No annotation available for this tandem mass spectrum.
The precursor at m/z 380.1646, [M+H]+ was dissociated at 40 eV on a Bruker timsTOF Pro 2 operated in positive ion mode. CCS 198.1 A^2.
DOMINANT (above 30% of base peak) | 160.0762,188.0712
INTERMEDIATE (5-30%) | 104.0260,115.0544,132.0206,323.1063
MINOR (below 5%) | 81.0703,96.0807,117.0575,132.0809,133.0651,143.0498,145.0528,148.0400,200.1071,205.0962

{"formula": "C18H25N3O4S", "smiles": "c1cc(C(=O)NC2CCCCC2NS(C)(=O)=O)ccc1C(=O)NC1CC1"}
